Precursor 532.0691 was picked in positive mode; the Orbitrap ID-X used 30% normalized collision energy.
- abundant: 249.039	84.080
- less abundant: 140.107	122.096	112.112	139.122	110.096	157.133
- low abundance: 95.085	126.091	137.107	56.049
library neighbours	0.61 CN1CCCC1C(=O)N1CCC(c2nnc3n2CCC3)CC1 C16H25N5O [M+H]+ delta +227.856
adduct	[M+H]+
formula	C21H21F3IN3O2
class	Benzoic acids and derivatives
name	Cobimetinib
smiles	O=C(c1ccc(F)c(F)c1Nc1ccc(I)cc1F)N1CC(O)(C2CCCCN2)C1
